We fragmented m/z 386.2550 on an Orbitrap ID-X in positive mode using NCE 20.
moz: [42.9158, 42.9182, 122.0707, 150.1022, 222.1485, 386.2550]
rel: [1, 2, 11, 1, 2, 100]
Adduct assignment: [M+H]+. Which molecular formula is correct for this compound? C21H31N5O2. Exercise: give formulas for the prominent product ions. 122.0707 C6H8N3+. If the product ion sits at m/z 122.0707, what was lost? C15H24N2O2. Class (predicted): Piperazines. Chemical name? buspirone. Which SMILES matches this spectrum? O=C1CC2(CCCC2)CC(=O)N1CCCCN1CCN(c2ncccn2)CC1.
